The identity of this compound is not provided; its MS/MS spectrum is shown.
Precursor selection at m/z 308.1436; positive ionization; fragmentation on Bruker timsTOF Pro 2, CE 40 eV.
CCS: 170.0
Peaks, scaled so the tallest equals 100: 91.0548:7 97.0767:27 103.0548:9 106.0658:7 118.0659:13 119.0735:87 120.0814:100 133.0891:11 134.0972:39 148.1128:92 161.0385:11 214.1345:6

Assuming [M+H]+, subtracting the adduct gives 308.1436 - 1.0073 = 307.1363 Da for the neutral.
31 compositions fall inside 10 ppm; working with C15H21N3O2S (+2.9 ppm; RDBE 7).
Fragment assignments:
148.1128 C10H14N+, loss of C5H8N2O2S
134.0972 C9H12N+, loss of C6H10N2O2S
133.0891 C9H11N+, loss of C6H11N2O2S
120.0814 C8H10N+, loss of C7H12N2O2S
119.0735 C8H9N+, loss of C7H13N2O2S
118.0659 C8H8N+, loss of C7H14N2O2S
97.0767 C5H9N2+, loss of C10H13NO2S
Our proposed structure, CCc1ccc(CC)c(NS(=O)(=O)c2c(C)cnn2C)c1, matches the formula C15H21N3O2S.
